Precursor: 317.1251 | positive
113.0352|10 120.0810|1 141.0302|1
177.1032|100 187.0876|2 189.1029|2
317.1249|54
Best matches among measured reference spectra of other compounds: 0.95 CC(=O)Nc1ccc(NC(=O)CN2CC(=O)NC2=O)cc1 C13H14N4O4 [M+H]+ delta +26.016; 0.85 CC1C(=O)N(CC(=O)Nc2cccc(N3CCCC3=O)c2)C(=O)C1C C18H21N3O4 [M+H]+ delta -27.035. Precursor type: [M+H]+. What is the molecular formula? C15H16N4O4. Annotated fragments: 177.1032 C10H13N2O+; 113.0352 C4H5N2O2+. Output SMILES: CN1CCc2ccc(NC(=O)CN3CC(=O)NC3=O)cc2C1=O. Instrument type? Bruker timsTOF Pro 2. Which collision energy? 20 eV. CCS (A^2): 170.7.
